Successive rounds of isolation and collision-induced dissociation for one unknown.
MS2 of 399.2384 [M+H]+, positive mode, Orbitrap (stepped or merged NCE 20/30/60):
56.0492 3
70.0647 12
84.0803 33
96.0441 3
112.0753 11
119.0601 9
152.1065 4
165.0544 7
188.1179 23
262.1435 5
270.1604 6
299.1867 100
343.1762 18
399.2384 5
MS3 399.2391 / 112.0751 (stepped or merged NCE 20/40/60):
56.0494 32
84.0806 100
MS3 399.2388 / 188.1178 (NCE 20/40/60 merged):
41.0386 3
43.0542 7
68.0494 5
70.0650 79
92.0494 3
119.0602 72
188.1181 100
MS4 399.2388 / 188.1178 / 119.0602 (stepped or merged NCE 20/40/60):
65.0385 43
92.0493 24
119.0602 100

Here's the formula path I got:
C22H31N4O3+, minus C16H21N3O2 gives C6H10NO+
C22H31N4O3+, minus C11H17NO3 gives C11H14N3+, minus C4H7N gives C7H7N2+
Molecular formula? C22H30N4O3. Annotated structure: C1CC(n2cnc3ccccc32)CN1C(=O)C1CCCN(C(=O)OC(C)(C)C)C1.
